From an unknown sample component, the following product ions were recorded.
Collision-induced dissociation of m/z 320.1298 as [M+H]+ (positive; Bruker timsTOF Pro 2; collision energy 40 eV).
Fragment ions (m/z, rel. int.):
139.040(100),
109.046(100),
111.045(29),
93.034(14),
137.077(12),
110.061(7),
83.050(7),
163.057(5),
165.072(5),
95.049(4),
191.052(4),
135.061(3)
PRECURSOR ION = C17H19FNO4+
FRAGMENTS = 137.077 C9H10F+; 109.046 C7H6F+; 93.034 C6H5O+
DIAGNOSTIC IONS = 109.046 = fluorobenzyl
FORMULA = C17H18FNO4
SMILES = Cc1cc(CNC(=O)C(C)Cc2cccc(F)c2)oc1C(=O)O
